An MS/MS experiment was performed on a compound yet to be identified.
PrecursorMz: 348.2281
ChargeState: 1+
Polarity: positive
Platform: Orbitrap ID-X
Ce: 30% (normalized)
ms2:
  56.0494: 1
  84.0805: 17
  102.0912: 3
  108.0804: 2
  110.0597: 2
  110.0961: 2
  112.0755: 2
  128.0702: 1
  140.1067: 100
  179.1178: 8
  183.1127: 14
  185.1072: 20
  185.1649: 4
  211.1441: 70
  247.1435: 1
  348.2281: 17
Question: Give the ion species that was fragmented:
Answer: [M+H]+
Question: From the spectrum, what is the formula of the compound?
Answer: C19H29N3O3
Question: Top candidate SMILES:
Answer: c1(NC(=O)N2CCC(N3CCC(OC)C3)CC2)ccccc1OCC
